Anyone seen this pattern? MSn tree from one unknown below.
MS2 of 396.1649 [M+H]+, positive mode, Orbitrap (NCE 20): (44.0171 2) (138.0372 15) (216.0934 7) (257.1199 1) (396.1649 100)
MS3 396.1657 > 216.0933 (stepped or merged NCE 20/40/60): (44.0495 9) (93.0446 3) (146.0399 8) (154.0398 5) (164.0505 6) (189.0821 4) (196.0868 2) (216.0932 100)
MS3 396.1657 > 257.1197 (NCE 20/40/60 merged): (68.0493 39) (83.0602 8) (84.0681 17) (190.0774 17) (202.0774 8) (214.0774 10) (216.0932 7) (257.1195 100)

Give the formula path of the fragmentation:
C21H23FN5S+ -(C9H12N2S)-> C12H11FN3+
C21H23FN5S+ -(C7H9NS)-> C14H14FN4+
Molecular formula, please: C21H22FN5S. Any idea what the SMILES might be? Fc1c(-c2ccccc2)ncnc1N1CCN(Cc2csc(C3CC3)n2)CC1.
